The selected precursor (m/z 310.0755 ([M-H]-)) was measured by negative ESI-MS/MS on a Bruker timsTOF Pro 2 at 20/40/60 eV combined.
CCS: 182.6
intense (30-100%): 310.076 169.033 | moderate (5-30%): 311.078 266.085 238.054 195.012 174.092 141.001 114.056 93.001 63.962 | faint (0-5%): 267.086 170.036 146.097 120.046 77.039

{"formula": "C14H17NO5S", "smiles": "CCS(=O)(=O)c1ccccc1C(=O)N1CCC(C(=O)O)C1"}
